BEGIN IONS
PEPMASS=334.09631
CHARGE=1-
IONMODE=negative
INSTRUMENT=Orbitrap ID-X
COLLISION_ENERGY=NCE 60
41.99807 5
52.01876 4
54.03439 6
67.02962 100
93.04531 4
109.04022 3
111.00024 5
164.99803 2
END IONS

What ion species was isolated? [M-H]-. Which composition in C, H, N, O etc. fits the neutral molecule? C16H18ClN3O3. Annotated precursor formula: C16H17ClN3O3-. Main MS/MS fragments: 111.00024 C6H4Cl-, 93.04531 C5H5N2-, 67.02962 C3H3N2-, 54.03439 C3H4N-, 41.99807 CNO-. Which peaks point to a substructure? 41.99807 = cyanate. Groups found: carboxylic acid; amide; benzene ring; pyrazole; aryl chloride. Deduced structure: C(=O)(NC(CC)(C(=O)O)c1ccc(Cl)cc1)C(C)n1cccn1.
